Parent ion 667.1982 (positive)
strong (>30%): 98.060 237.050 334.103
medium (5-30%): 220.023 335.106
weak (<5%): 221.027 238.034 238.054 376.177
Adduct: [2M+H]+
Neutral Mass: 333.0947
Formula: C16H16FN3O2S
Smiles: CN1CC(NC(=O)c2csc(Cc3ccccc3F)n2)CC1=O
Instrument: Bruker timsTOF Pro 2
Collision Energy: 20/40/60 eV combined
Ccs: 243.0
